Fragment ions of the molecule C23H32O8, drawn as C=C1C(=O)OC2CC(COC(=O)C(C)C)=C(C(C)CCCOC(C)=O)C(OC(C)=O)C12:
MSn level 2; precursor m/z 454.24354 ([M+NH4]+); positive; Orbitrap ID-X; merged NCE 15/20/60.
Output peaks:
mass/charge	I(rel)	annotation
91.05401	105	C7H7+
105.06960	133	C8H9+
129.06970	139	C10H9+
131.08541	152	C10H11+
141.06977	191
142.07759	109	C11H10+
143.08559	115	C11H11+
145.06476	115	C10H9O+
155.08533	369
157.10113	146	C12H13+
168.09340	262
183.11717	420
201.12773	128
211.11213	147
229.12276	1000	C15H17O2+
247.13321	489	C15H19O3+
289.14419	235	C17H21O4+
307.15462	599	C17H23O5+
349.16514	156	C19H25O6+
377.19657	966	C21H29O6+
